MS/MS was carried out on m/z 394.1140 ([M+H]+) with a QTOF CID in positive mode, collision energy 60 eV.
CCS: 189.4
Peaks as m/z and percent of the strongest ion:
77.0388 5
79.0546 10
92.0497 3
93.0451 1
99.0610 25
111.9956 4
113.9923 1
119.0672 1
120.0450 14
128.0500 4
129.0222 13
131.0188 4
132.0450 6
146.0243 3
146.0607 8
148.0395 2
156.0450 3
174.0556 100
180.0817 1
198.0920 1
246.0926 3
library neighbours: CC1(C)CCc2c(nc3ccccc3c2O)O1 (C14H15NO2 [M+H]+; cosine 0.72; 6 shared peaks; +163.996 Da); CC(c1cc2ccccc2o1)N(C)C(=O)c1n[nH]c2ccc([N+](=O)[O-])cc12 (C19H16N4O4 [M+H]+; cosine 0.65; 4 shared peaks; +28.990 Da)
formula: C19H18ClF2N3O2
precursor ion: C19H19ClF2N3O2+
smiles: c1cccc(C(=O)Nc2ccc(Cl)cn2)c1NC(=O)C1CCC(F)(F)CC1
